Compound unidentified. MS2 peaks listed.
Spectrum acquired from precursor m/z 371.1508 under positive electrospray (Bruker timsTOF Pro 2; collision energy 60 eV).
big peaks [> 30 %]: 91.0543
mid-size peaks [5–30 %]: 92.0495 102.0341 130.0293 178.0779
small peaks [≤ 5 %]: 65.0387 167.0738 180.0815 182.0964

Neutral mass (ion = [M+H]+): 371.1508 - 1.0073 = 370.1435 Da.
Taking C22H18N4O2 from the 91 candidates at 10 ppm (+1.5 ppm error, RDBE 16).
Observed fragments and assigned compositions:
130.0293 C8H4NO+, loss of C14H15N3O
92.0495 C6H6N+, loss of C16H13N3O2
91.0543 C7H7+, loss of C15H12N4O2; benzyl/tropylium
All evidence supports C22H18N4O2 with the connectivity O=C(NCc1ccccn1)c1nn(Cc2ccccc2)c(=O)c2ccccc12.
